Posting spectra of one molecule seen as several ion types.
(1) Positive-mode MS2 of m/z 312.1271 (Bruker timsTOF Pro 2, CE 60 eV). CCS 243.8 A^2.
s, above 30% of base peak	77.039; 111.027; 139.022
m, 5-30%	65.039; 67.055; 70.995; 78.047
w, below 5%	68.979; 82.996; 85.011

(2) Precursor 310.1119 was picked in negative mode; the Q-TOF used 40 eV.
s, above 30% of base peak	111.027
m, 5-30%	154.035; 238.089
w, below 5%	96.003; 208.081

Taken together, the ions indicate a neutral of 311.1198 from 312.1271 as [M+H]+; 311.1192 from 310.1119 as [M-H]-.
{"formula": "C15H21NO4S", "fragments": "from the [M-H]- precursor, 238.089 C12H16NO2S-, 154.035 C7H8NOS-, 111.027 C6H7S-", "smiles": "Cc1cc(C(=O)N(CCC(=O)O)CC2CCCO2)c(C)s1", "name": "3-[1-(2,5-dimethylthiophen-3-yl)-N-[(oxolan-2-yl)methyl]formamido]propanoic acid"}
